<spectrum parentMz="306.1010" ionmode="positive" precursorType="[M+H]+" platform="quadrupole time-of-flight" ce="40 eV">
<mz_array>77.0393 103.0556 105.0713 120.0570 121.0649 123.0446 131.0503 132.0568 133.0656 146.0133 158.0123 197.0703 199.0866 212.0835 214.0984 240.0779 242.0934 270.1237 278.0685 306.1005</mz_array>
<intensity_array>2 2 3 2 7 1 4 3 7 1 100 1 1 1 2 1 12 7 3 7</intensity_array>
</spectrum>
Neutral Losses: ClH (hydrogen chloride) to 270.1237
Formula: C15H16ClN3O2
Name: 4-chloro-5-(7-ethoxy-1,2,3,4-tetrahydroisoquinolin-2-yl)-2,3-dihydropyridazin-3-one
Smiles: CCOc1ccc2c(c1)CN(c1cn[nH]c(=O)c1Cl)CC2
